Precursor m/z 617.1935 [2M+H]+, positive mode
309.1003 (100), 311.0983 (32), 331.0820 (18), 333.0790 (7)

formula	C15H17ClN2O3
instrument	Bruker timsTOF Pro 2
collision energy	20 eV
ccs	240.2
